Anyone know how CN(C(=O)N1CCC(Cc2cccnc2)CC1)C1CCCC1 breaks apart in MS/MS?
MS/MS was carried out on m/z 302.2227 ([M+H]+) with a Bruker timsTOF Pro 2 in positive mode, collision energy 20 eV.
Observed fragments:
strong (>30%): 203.1188 [C12H15N2O+]
medium (5-30%): 302.2232 [C18H28N3O+] 234.1606 [C13H20N3O+] 126.0919 [C7H12NO+]
CCS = 179.1
